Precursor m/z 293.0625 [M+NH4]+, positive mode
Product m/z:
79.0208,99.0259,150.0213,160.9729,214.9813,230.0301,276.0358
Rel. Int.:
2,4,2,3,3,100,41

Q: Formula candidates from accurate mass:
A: C10H13NO4S2 (+0.3 ppm), C8H13ClF2NO3P (-1.1 ppm), C9H11FN3O2PS (-2.5 ppm), C16H3F2N3 (-3.0 ppm), C11H12ClFNO2P (+3.1 ppm); 20 CHNOPSFCl formulas within 5 ppm
Q: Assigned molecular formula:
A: C10H13NO4S2
Q: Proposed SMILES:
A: Cc1ccc(S(=O)(=O)N2CCCC2C(=O)O)s1
Q: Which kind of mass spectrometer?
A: Orbitrap ID-X
Q: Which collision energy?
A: NCE 15%
